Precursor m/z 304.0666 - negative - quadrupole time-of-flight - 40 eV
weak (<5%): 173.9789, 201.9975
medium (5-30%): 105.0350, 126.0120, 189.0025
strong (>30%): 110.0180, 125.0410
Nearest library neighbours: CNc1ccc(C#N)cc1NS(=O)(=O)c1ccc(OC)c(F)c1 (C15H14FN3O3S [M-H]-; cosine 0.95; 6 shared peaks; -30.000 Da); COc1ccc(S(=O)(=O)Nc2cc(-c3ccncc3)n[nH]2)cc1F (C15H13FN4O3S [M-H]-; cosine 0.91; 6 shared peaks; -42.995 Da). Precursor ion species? [M-H]-. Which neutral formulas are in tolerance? C12H16FNO5S (+1.8 ppm), C8H16FNO10 (-6.4 ppm), C12H11N5O5 (-7.0 ppm); 51 CHNOPSFCl formulas within 10 ppm. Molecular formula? C12H16FNO5S. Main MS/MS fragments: 189.0025 C7H6FO3S-, 173.9789 C6H3FO3S-, 125.0410 C7H6FO-, 110.0180 C6H3FO-, 105.0350 C7H5O-. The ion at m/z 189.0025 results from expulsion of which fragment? C5H9NO2. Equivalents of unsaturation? 5. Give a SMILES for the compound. CCCN(CC(=O)O)S(=O)(=O)c1ccc(OC)c(F)c1.
